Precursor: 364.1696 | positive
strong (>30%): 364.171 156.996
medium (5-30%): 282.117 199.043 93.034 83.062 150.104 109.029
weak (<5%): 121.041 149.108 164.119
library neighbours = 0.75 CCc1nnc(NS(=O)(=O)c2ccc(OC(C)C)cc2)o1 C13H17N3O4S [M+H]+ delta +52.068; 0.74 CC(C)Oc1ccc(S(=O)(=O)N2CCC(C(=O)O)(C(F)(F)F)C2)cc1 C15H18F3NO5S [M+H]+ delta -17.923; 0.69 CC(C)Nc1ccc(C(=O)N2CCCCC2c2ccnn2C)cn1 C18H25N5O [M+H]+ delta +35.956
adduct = [M+H]+
neutral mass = 363.1617
candidate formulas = C18H25N3O3S (+1.8 ppm), C14H29F3NO2PS (+4.0 ppm), C19H18FN7 (+4.3 ppm), C15H29N3O3S2 (-7.5 ppm), C13H23F2N7OS (-8.2 ppm); 65 CHNOPSFCl formulas within 10 ppm
formula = C18H25N3O3S
fragments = 282.117 C14H20NO3S+; 199.043 C9H11O3S+; 156.996 C6H5O3S+; 150.104 C8H12N3+; 93.034 C6H5O+; 83.062 C4H7N2+
smiles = CC(C)Oc1ccc(S(=O)(=O)N2CCCCC2c2ccnn2C)cc1
instrument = Bruker timsTOF Pro 2
collision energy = stepped 20/40/60 eV
ccs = 190.2
